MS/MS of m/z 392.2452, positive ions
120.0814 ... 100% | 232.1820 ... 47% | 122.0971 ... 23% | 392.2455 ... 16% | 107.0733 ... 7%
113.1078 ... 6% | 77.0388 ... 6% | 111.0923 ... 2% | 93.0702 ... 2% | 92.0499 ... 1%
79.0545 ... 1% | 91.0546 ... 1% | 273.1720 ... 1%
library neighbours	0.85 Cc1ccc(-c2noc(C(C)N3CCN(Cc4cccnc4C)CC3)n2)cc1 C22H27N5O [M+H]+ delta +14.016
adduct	[M+H]+
candidate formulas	C23H29N5O (+1.8 ppm), C18H29F4N5 (+5.1 ppm), C13H32F3N7OS (+9.7 ppm); 33 CHNOPSFCl formulas within 10 ppm
formula	C23H29N5O
fragments	232.1820 C14H22N3+; 122.0971 C8H12N+; 120.0814 C8H10N+; 113.1078 C6H13N2+; 107.0733 C7H9N+
smiles	Cc1ccc(-c2noc(C(C)N3CCN(Cc4ccc(C)nc4C)CC3)n2)cc1
name	1-[(2,6-dimethylpyridin-3-yl)methyl]-4-{1-[3-(4-methylphenyl)-1,2,4-oxadiazol-5-yl]ethyl}piperazine
instrument	Bruker timsTOF Pro 2
collision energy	20/40/60 eV combined
ccs	204.9
